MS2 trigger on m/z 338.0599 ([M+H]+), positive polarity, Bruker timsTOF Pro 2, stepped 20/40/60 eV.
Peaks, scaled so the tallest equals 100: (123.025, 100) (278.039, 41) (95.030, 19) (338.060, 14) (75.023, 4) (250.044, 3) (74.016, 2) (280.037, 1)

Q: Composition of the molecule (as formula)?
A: C16H13ClFNO4
Q: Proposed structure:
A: c1ccc(C(=O)Nc2ccc(OCC(=O)OC)c(Cl)c2)c(F)c1
Q: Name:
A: methyl 2-[2-chloro-4-(2-fluorobenzamido)phenoxy]acetate
